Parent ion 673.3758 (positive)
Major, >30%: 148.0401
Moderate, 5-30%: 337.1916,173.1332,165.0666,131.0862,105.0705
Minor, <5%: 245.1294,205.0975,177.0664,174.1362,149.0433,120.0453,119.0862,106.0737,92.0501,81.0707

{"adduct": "[2M+H]+", "formula": "C21H24N2O2", "smiles": "Cc1ccc(C2C(C)CCCN2C(=O)c2cccc(C(N)=O)c2)cc1", "instrument": "Bruker timsTOF Pro 2", "collision_energy": "60 eV", "ccs": "256.9"}
